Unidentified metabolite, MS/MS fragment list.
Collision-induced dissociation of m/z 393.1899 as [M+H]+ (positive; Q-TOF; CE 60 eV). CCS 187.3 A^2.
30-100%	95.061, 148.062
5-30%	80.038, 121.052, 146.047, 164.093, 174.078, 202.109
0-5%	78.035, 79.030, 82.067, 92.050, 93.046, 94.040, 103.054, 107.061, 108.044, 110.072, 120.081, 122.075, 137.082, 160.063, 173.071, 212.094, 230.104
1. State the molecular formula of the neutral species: C18H20N10O
2. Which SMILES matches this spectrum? CN(C)c1cnc(-c2noc(C3CCN(c4ccc5nncn5n4)CC3)n2)cn1
